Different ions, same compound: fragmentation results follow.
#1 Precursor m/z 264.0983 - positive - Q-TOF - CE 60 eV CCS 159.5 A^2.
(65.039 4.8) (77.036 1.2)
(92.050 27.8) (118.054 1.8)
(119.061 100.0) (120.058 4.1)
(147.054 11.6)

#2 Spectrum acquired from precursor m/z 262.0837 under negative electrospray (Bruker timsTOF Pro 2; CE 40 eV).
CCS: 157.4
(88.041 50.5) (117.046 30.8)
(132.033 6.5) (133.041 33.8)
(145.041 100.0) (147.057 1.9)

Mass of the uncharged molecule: 263.0910 from 264.0983 as [M+H]+; 263.0910 from 262.0837 as [M-H]-.
{"formula": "C12H13N3O4", "fragments": "from the [M+H]+ precursor, 147.054 C8H7N2O+, 119.061 C7H7N2+", "name": "(2S)-2-[2-(2-oxo-2,3-dihydro-1H-1,3-benzodiazol-1-yl)acetamido]propanoic acid", "smiles": "CC(NC(=O)Cn1c(=O)[nH]c2ccccc21)C(=O)O"}
